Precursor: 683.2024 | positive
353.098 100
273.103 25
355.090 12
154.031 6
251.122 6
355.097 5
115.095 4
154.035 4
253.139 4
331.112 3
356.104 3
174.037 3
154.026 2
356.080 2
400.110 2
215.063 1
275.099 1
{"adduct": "[2M+Na]+", "formula": "C14H22N2O3S2", "fragments": "251.122 C13H19N2OS+, 154.031 C7H8NOS+", "groups": "amide; sulfone; thiazole", "smiles": "CCc1nc(C)c(C(=O)N2CCCC(S(C)(=O)=O)CC2)s1", "instrument": "Bruker timsTOF Pro 2", "collision_energy": "60 eV", "ccs": "248.0"}
